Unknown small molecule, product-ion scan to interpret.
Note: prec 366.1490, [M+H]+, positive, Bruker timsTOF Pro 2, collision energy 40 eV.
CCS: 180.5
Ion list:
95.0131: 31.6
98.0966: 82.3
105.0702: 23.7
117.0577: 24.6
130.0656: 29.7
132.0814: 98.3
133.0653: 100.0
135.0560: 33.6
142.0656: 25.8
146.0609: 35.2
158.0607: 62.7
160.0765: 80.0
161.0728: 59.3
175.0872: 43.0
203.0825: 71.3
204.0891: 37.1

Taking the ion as [M+H]+, the neutral mass is 366.1490 - 1.0073 = 365.1417 Da.
Elemental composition C17H23N3O4S (+2.2 ppm, RDBE 8), picked from 82 formulas within 10 ppm.
Product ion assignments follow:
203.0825 C11H11N2O2+, loss of C6H13NO2S
161.0728 C6H13N2OS+, loss of C11H11NO3
160.0765 C10H10NO+, loss of C7H14N2O3S
158.0607 C10H8NO+, loss of C7H16N2O3S
133.0653 C9H9O+, loss of C8H15N3O3S
132.0814 C9H10N+, loss of C8H14N2O4S
98.0966 C6H12N+, loss of C11H12N2O4S
Suggested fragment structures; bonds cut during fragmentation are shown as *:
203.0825 *Nc1ccc(C2CC(=O)NC(=O)C2)cc1
98.0966 *N1CCC(C)CC1
Hence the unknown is CC1CCN(S(=O)(=O)Nc2ccc(C3CC(=O)NC(=O)C3)cc2)CC1, corresponding to C17H23N3O4S.
